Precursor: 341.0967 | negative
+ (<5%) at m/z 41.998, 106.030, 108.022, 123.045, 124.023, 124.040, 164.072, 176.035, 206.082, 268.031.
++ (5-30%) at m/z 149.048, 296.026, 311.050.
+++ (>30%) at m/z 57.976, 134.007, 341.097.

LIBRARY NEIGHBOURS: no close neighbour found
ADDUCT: [M-H]-
NEUTRAL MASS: 342.1038
CANDIDATE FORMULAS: C18H18N2O3S (+0.5 ppm), C9H18F4N2O7 (-3.0 ppm), C15H16F6O2 (-4.3 ppm); 46 CHNOPSFCl formulas within 5 ppm
FORMULA: C18H18N2O3S
GROUPS: amide, methoxy, benzene ring, thiazole
SMILES: O=C(NC(C)c1ccc(OC)c(OC)c1)c1ccc2ncsc2c1
INSTRUMENT: Orbitrap ID-X, MSn scans merged into one pseudo-MS2
COLLISION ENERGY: NCE 20/30/40/60 merged
